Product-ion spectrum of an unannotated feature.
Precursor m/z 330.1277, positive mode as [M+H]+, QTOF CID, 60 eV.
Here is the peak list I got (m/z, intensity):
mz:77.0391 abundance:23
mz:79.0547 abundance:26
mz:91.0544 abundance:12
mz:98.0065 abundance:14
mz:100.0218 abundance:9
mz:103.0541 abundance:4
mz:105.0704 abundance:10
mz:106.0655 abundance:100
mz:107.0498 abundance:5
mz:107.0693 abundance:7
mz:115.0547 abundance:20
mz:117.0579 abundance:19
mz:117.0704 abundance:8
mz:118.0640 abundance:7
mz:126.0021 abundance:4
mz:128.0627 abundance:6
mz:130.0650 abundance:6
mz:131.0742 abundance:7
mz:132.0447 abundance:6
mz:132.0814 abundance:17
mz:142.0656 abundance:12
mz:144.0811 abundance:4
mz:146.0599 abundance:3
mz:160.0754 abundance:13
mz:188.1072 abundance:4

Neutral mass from [M+H]+: 330.1277 - 1.0073 = 329.1204 Da.
Elemental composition C17H19N3O2S (+1.9 ppm, RDBE 10), picked from 54 formulas within 10 ppm.
Interpretation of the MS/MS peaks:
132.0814 C9H10N+, loss of C8H10N2O2S
117.0579 C8H7N+, loss of C9H13N2O2S
106.0655 C7H8N+, loss of C10H12N2O2S
79.0547 C6H7+, loss of C11H13N3O2S
77.0391 C6H5+, loss of C11H15N3O2S; phenyl
Bond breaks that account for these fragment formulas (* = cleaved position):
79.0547 *c1cccc(*)c1
77.0391 *c1cccc(*)c1
The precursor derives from N-[(3-cyclobutaneamidophenyl)methyl]-2-methyl-1,3-thiazole-5-carboxamide (C17H19N3O2S), SMILES Cc1ncc(C(=O)NCc2cccc(NC(=O)C3CCC3)c2)s1.
